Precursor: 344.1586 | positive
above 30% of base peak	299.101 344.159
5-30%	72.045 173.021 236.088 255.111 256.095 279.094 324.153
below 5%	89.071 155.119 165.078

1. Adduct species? [M+H]+
2. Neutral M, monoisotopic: 343.1508
3. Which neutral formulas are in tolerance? C17H24F2NO2P (+0.1 ppm), C16H20F3N3O2 (+1.6 ppm), C10H22FN5O7 (+2.9 ppm); 51 CHNOPSFCl formulas within 10 ppm
4. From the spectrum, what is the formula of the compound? C16H20F3N3O2
5. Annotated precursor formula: C16H21F3N3O2+
6. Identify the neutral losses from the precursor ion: C2H7N (dimethylamine or ethylamine) to 299.101
7. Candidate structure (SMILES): CN(C)C(=O)NC1CCN(C(=O)c2ccccc2C(F)(F)F)CC1
8. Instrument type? Bruker timsTOF Pro 2
9. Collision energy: 20 eV
10. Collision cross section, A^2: 170.0
